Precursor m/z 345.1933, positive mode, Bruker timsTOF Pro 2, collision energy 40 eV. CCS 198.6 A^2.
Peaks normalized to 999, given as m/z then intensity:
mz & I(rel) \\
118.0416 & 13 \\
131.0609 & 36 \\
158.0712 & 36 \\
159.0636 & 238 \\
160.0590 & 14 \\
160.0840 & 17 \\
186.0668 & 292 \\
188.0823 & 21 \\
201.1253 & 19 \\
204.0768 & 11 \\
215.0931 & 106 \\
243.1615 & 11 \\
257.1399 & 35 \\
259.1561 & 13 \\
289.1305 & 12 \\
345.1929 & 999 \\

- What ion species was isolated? [M+H]+
- Precursor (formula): C18H25N4O3+
- Assigned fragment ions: 257.1399 C14H17N4O+, 215.0931 C11H11N4O+, 186.0668 C10H8N3O+, 158.0712 C9H8N3+
- Losses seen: C4H8O2 (C4H8O2) to 257.1399
- Which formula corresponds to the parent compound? C18H24N4O3
- Unsaturation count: 9
- What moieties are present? amide; methoxy; benzene ring; morpholine
- Structure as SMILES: COCC1CN(C(=O)c2ccc(-n3cncn3)c(C)c2)CC(C)(C)O1
- Identity: 6-(methoxymethyl)-2,2-dimethyl-4-[3-methyl-4-(1H-1,2,4-triazol-1-yl)benzoyl]morpholine
